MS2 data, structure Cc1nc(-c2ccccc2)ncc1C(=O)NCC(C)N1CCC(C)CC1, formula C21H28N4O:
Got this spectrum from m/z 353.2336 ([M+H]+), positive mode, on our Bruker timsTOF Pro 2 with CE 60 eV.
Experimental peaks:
197.071 (100%) 169.076 (99%) 156.045 (4%) 142.065 (67%) 117.057 (17%) 115.055 (10%) 104.050 (19%) 100.112 (6%) 77.039 (3%)
